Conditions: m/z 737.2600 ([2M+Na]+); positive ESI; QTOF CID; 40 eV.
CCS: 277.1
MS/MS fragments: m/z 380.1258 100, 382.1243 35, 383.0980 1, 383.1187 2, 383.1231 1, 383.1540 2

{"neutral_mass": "357.1356", "formula": "C18H20ClN5O"}
